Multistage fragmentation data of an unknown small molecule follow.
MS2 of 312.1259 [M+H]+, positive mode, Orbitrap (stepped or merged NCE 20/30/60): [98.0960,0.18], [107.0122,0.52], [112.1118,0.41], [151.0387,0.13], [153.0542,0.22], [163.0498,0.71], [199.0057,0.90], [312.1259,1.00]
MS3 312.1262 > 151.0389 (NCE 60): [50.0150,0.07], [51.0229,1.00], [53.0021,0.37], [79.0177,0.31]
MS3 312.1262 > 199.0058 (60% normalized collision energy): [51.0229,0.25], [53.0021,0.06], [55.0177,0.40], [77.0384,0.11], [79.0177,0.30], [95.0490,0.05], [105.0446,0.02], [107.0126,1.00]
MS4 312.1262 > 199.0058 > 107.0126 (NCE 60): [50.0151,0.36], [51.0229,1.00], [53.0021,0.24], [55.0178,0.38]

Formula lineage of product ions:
C15H22NO4S+ -(C7H15N)-> C8H7O4S+ -(C2H4O2S)-> C6H3O2+
Suggest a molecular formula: C15H21NO4S
Can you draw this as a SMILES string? CC1CC(C)CN(S(=O)(=O)c2ccc3c(c2)OCCO3)C1
Name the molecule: 1-(2,3-dihydro-1,4-benzodioxin-6-ylsulfonyl)-3,5-dimethylpiperidine
